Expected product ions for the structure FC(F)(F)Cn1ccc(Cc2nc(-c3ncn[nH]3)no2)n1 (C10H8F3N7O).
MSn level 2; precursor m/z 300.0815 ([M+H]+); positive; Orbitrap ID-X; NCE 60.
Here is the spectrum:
mz,intensity
54.0339,2
68.0243,8
81.0447,6
93.0448,5
94.0526,22
110.0213,29
110.0462,40
111.0302,4
116.0307,2
123.0290,2
163.0479,65
181.0585,100
